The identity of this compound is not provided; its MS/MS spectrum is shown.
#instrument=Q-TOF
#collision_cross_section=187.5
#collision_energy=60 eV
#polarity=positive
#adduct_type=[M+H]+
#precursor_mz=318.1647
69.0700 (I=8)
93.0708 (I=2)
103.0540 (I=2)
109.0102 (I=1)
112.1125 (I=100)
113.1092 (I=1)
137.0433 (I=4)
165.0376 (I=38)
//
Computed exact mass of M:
317.1562
What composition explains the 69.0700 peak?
C5H9+
What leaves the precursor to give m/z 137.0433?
C9H15N3O
Formula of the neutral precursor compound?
C17H23N3OS
Anyone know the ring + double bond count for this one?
8
Functional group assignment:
tertiary amine, thiophene
Which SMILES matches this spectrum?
CN(Cc1nnc(-c2cc3c(s2)CCCC3)o1)CC1CCC1
